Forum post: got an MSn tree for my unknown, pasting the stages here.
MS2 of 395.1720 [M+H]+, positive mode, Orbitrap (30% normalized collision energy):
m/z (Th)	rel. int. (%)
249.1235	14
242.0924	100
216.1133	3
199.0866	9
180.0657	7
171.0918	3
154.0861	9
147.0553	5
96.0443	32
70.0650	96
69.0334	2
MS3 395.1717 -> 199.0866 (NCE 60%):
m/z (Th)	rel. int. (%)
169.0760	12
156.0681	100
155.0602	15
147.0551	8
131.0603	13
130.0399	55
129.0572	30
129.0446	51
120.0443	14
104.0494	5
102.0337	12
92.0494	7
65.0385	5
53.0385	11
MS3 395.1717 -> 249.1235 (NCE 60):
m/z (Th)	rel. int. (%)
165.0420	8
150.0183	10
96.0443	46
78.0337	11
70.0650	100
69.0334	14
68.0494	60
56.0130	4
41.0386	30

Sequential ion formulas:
C21H23N4O4+ -(C9H12N2O3)-> C12H11N2O+
C21H23N4O4+ -(C8H6N2O)-> C13H17N2O3+
Chemical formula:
C21H22N4O4
What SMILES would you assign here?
COc1cccc(NC(=O)N2CCC(Oc3cnc4ccccc4n3)C2)c1OC
Exam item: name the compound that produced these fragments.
N-(2,3-dimethoxyphenyl)-3-(quinoxalin-2-yloxy)pyrrolidine-1-carboxamide
